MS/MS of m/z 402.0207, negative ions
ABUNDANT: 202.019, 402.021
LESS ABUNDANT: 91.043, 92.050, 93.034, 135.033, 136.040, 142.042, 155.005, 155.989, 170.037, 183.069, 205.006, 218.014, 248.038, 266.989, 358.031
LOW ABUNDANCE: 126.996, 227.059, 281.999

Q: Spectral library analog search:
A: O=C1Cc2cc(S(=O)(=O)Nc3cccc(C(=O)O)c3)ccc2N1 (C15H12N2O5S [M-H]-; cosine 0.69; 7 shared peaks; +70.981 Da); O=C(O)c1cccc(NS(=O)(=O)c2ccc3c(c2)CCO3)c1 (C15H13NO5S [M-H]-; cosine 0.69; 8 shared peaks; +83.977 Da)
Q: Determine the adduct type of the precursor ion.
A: [M-H]-
Q: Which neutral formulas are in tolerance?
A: C19H14ClNO5S (-0.4 ppm), C19H7FN5O3P (+2.3 ppm), C15H7F2N7O3S (-4.8 ppm); 112 CHNOPSFCl formulas within 5 ppm
Q: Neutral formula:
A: C19H14ClNO5S
Q: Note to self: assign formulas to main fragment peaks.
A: 358.031 C18H13ClNO3S-; 248.038 C12H10NO3S-; 92.050 C6H6N-
Q: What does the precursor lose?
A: CO2 (carbon dioxide) to 358.031
Q: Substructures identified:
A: carboxylic acid; aniline nitrogen; sulfonamide; benzene ring; aryl chloride
Q: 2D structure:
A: O=C(O)c1cccc(NS(=O)(=O)c2ccc(Oc3ccccc3Cl)cc2)c1
Q: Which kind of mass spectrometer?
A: Orbitrap ID-X
Q: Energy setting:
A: NCE 45
